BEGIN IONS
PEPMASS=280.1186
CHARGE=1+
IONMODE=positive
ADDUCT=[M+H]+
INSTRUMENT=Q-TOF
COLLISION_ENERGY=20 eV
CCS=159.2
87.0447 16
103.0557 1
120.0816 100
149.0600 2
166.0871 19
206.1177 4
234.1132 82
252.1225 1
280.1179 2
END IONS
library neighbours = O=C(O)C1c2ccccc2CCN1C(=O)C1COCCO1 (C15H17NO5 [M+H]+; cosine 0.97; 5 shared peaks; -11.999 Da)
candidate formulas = C10H13F4N5 (+2.2 ppm), C14H17NO5 (+2.3 ppm), C11H21NO5S (-9.7 ppm); 19 CHNOPSFCl formulas within 10 ppm
formula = C14H17NO5
neutral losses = CH2O2 (formic acid (or H2O + CO)) to 234.1132
diagnostic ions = 120.0816 = phenylalanine immonium
smiles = O=C(O)C(Cc1ccccc1)NC(=O)C1COCCO1
name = 2-[(1,4-dioxan-2-yl)formamido]-3-phenylpropanoic acid
